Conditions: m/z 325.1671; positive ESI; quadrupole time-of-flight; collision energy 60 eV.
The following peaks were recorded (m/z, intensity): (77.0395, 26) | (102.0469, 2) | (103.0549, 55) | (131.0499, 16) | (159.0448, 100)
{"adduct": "[M+H]+", "neutral_mass": "324.1586", "precursor_ion": "C18H21N4O2+", "fragments": "159.0448 C10H7O2+, 131.0499 C9H7O+, 103.0549 C8H7+, 77.0395 C6H5+", "diagnostic_ions": "77.0395 = phenyl", "formula": "C18H20N4O2", "rdbe": "11", "groups": "amide, benzene ring, piperidine, furan", "smiles": "Cc1oc2ccccc2c1C(=O)N1CCCC(Cn2cncn2)C1"}
